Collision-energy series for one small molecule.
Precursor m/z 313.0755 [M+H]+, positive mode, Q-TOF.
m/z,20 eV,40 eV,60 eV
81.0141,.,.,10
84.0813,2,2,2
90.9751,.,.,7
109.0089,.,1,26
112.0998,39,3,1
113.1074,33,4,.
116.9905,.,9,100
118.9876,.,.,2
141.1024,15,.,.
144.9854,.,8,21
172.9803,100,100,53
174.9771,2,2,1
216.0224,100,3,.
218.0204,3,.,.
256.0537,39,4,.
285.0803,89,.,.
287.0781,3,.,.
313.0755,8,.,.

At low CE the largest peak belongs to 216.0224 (C9H8ClFNO2+); by high CE, 116.9905 (C5H3ClF+) is largest.
Q: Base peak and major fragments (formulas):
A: 285.0803 C13H15ClFN2O2+, 256.0537 C12H12ClFNO2+, 216.0224 C9H8ClFNO2+, 172.9803 C7H3ClFO2+, 144.9854 C6H3ClFO+, 141.1024 C7H13N2O+, 116.9905 C5H3ClF+, 113.1074 C6H13N2+
Q: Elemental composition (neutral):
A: C14H14ClFN2O3
Q: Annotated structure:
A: O=C(c1cc(F)c(O)c(Cl)c1)N1CCN(C2CC2)C(=O)C1
